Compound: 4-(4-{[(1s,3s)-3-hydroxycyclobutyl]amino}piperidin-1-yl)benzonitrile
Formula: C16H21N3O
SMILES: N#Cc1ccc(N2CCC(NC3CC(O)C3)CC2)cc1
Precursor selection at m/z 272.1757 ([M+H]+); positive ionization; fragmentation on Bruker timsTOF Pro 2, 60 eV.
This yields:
102.0339 : 100 "C7H4N+",
129.0450 : 48 "C8H5N2+",
131.0609 : 42 "C8H7N2+",
143.0604 : 22 "C9H7N2+",
130.0423 : 18,
104.0494 : 13 "C7H6N+",
169.0755 : 13 "C11H9N2+",
116.0496 : 12 "C8H6N+",
77.0389 : 11 "C6H5+",
142.0527 : 9 "C9H6N2+",
155.0608 : 9 "C10H7N2+",
75.0230 : 5 "C6H3+"
Ion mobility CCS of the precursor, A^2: 173.0
